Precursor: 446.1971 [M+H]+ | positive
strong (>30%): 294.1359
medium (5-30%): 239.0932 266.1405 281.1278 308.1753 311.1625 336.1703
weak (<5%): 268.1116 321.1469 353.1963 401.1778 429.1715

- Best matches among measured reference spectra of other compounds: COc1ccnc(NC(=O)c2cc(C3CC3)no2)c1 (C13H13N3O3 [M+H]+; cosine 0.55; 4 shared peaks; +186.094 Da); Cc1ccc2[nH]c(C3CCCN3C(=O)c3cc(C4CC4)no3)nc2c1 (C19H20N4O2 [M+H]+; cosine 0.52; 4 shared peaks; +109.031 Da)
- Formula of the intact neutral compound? C20H27N7O3S
- Elemental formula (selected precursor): C20H28N7O3S+
- Major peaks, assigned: 429.1715 C20H25N6O3S+, 321.1469 C17H17N6O+, 311.1625 C16H19N6O+, 294.1359 C16H16N5O+, 266.1405 C15H16N5+, 239.0932 C13H11N4O+
- Compound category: Piperazines
- Tentative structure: CCS(=O)(=O)N1CCN(c2ccc(Nc3ncc(C(N)=O)c(NC4CC4)n3)cc2)CC1
- Compound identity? Cerdulatinib
- MS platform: Orbitrap ID-X
- Collision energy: NCE 45%
